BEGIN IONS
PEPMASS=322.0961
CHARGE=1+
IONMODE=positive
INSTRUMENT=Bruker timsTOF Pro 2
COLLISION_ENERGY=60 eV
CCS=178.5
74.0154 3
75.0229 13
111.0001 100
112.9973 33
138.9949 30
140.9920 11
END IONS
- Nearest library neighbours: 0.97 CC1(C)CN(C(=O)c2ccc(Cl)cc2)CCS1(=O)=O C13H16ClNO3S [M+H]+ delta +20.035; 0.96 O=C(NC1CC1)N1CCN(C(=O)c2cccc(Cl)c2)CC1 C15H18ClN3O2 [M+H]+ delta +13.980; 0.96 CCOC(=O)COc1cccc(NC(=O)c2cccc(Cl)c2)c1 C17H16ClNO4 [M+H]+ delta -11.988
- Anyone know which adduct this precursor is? [M+H-NH3]+
- Anyone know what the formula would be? C15H19ClN4O3
- Annotate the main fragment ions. 138.9949 C7H4ClO+, 111.0001 C6H4Cl+, 75.0229 C6H3+, 74.0154 C6H2+
- Precursor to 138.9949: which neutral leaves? C8H13N3O2
- Double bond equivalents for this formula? 8
- Molecular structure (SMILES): C(C)(C(=O)NC(N)=O)N1CCN(C(=O)c2cccc(Cl)c2)CC1
